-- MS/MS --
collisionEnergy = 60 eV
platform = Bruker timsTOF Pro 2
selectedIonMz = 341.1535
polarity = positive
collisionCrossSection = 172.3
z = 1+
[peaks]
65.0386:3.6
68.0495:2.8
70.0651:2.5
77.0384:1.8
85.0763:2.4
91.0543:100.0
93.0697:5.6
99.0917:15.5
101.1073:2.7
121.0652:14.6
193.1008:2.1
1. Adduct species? [M+H]+
2. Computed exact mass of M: 340.1457
3. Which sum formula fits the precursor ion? C16H25N2O4S+
4. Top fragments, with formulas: 121.0652 C8H9O+; 99.0917 C5H11N2+; 91.0543 C7H7+
5. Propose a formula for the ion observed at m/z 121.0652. C8H9O+
6. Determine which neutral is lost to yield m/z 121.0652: C8H16N2O3S
7. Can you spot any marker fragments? 91.0543 = benzyl/tropylium
8. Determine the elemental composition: C16H24N2O4S
9. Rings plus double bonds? 6
10. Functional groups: amide, methoxy, sulfonamide, benzene ring
11. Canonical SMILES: CCS(=O)(=O)N1CCCN(C(=O)Cc2ccccc2OC)CC1
